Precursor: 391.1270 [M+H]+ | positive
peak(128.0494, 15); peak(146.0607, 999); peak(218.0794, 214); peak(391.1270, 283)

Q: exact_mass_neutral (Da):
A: 390.1191
Q: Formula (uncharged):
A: C20H17F3N2O3
Q: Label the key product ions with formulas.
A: 218.0794 C10H11F3NO+
Q: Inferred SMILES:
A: O=C1CC(C(=O)N2CCCc3cc(OC(F)(F)F)ccc32)c2ccccc2N1
Q: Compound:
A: 4-[6-(trifluoromethoxy)-1,2,3,4-tetrahydroquinoline-1-carbonyl]-1,2,3,4-tetrahydroquinolin-2-one
Q: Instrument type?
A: Bruker timsTOF Pro 2
Q: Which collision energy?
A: 20 eV
Q: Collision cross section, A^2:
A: 183.8
